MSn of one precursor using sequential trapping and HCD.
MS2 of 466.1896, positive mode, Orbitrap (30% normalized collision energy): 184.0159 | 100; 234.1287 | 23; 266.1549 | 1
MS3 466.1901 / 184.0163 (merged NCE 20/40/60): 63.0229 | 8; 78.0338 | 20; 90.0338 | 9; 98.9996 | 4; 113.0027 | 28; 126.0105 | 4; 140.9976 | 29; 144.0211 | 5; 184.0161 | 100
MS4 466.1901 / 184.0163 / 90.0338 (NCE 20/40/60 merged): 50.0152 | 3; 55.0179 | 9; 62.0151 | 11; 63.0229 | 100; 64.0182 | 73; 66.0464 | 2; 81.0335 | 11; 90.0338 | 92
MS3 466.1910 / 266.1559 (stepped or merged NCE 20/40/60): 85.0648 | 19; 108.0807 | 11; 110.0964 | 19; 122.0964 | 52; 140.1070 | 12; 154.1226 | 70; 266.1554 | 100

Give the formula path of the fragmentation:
C23H30ClFN3O4+, minus C15H23FN2O2 gives C8H7ClNO2+, minus C2H3ClO2 gives C6H4N+
C23H30ClFN3O4+, minus C8H9ClN2O2 gives C15H21FNO2+
Which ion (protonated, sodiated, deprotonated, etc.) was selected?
[M+H]+
Which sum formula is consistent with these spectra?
C23H29ClFN3O4
Class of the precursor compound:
Benzenoids > Benzene and substituted derivatives > Benzoic acids and derivatives
Give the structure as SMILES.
COc1cc(N)c(Cl)cc1C(=O)NC1CCN(CCCOc2ccc(F)cc2)CC1OC
Any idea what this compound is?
cisapride
